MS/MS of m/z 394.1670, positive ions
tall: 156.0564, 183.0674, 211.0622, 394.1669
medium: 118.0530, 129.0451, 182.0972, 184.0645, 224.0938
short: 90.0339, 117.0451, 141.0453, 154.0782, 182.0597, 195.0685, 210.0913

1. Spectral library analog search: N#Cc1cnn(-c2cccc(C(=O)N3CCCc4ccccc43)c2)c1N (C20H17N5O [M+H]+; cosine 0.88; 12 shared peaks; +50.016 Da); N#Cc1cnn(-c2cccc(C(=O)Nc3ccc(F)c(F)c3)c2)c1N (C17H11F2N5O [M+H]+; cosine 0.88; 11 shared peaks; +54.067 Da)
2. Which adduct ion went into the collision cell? [M+H]+
3. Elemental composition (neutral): C24H19N5O
4. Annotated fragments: 224.0938 C12H10N5+, 211.0622 C11H7N4O+, 195.0685 C11H7N4+, 183.0674 C10H7N4+, 182.0972 C13H12N+, 156.0564 C9H6N3+
5. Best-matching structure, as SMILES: C(#N)c1cnn(-c2cccc(C(=O)N(C)c3ccc(-c4ccccc4)cc3)c2)c1N
6. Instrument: Bruker timsTOF Pro 2
7. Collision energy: 20/40/60 eV combined
8. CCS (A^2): 195.4
